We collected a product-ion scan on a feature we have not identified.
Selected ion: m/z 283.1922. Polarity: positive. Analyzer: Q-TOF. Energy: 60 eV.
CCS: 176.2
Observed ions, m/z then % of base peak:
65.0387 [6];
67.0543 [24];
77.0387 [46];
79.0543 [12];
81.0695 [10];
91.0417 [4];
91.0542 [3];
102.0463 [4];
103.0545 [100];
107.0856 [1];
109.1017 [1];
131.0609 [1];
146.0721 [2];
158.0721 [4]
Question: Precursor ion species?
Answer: [M+H]+
Question: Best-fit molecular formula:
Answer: C17H22N4
Question: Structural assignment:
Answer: c1ccc(-n2cnc(CNC3CCC4(CC3)CC4)n2)cc1
Question: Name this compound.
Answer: N-[(1-phenyl-1H-1,2,4-triazol-3-yl)methyl]spiro[2.5]octan-6-amine
